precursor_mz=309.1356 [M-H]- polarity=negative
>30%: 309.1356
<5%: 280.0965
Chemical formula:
C17H18N4O2
What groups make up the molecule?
ketone; benzene ring
Title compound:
9-(4-ethoxyphenyl)-5,6,7,9-tetrahydro[1,2,4]triazolo[5,1-b]quinazolin-8(4H)-one
Which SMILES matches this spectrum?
CCOc1ccc(C2C3=C(CCCC3=O)Nc3ncnn32)cc1
Instrument:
Orbitrap ID-X
Collision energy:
NCE 20
